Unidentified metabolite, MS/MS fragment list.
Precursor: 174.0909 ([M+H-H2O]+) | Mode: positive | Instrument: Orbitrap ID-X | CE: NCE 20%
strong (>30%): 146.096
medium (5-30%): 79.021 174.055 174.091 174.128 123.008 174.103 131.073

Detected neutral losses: CO (carbon monoxide) to 146.096. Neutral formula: C11H13NO2. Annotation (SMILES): CN1CC(C(=O)O)Cc2ccccc21.
